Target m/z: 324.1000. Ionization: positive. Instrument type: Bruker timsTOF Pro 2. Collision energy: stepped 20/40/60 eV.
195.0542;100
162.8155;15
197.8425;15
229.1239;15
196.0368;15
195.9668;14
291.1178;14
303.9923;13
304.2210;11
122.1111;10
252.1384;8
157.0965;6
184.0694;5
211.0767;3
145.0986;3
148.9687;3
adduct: [M+H]+
neutral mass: 323.0924
formula: C16H18ClNO4
smiles: N(C(=O)C1CC1C(=O)O)C1(c2ccc(Cl)cc2)CCOCC1
